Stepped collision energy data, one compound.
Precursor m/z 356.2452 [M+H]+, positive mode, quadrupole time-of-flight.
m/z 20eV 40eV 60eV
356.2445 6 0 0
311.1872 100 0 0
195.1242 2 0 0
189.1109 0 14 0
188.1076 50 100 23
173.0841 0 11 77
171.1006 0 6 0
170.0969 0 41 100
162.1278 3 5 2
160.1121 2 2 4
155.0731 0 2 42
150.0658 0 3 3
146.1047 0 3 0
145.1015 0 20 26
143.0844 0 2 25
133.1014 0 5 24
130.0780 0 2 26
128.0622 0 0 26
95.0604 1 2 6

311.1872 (C18H23N4O+) rules the low-energy spectrum, and 170.0969 (C12H12N+) rules the high-energy one.
{"formula": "C20H29N5O", "smiles": "Cc1cc(C)c2c(c1)CCN(C(=O)NCC(c1cnn(C)c1)N(C)C)C2"}
